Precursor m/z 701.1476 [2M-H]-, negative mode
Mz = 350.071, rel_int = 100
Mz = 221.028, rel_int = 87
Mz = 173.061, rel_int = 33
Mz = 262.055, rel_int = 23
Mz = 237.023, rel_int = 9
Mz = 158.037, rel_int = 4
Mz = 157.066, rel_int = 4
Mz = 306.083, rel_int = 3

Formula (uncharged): C16H17NO6S. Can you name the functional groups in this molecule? carboxylic acid; methoxy; sulfonamide; benzene ring; morpholine. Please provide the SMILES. COc1ccc(S(=O)(=O)N2CCOCC2C(=O)O)c2ccccc12. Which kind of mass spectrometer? Bruker timsTOF Pro 2. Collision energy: 40 eV. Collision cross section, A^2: 239.4.
